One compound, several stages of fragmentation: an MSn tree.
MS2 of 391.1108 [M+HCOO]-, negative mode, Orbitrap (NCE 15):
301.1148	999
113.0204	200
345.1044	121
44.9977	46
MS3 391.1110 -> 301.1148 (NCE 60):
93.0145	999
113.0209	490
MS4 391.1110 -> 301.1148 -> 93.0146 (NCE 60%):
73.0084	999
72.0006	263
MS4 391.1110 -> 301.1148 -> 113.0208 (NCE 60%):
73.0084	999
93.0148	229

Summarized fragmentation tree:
C19H17F2N2O5- -(C2H2O4)-> C17H15F2N2O- -(C11H13FN2O)-> C6H2F-
C19H17F2N2O5- -(C2H2O4)-> C17H15F2N2O- -(C11H12N2O)-> C6H3F2-
{"formula": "C18H16F2N2O3", "smiles": "Cc1ccc(N2CC(CNC(=O)c3c(F)cccc3F)OC2=O)cc1"}
